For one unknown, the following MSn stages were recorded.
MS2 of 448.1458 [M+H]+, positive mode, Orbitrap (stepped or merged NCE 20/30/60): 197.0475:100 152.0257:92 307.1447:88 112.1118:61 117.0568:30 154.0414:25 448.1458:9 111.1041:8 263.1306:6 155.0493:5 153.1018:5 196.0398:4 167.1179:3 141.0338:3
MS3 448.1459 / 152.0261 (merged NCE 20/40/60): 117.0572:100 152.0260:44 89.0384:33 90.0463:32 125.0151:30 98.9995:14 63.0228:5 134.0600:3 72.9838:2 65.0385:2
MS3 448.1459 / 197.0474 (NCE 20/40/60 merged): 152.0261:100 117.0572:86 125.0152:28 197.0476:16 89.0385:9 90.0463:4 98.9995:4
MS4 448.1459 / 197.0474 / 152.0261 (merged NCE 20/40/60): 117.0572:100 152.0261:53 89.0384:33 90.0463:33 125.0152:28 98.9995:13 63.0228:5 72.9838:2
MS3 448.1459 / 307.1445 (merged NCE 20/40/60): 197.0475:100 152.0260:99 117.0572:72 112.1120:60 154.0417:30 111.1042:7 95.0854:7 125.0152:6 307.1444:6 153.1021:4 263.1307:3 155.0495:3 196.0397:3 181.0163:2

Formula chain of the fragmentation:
C22H27ClN3O3S+, minus C14H20N2O3S gives C8H7ClN+
C22H27ClN3O3S+, minus C13H17NO2S gives C9H10ClN2O+, minus CH3NO gives C8H7ClN+
Write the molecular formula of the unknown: C22H26ClN3O3S. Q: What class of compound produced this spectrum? Sulfanilides. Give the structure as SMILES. Cc1cc(Cl)ccc1N(CC(=O)NN=C1CCCCCC1)S(=O)(=O)c1ccccc1.
